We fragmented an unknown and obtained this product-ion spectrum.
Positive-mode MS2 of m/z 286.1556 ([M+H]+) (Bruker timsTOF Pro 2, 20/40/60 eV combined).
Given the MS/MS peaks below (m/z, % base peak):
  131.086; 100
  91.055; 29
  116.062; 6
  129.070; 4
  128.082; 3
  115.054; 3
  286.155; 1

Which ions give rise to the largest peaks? 131.086 C10H11+; 129.070 C10H9+; 128.082 C5H10N3O+; 116.062 C9H8+; 91.055 C7H7+. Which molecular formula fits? C16H19N3O2. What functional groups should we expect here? amide; benzene ring. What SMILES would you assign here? Cc1noc(C(C)NC(=O)C2CCCc3ccccc32)n1.
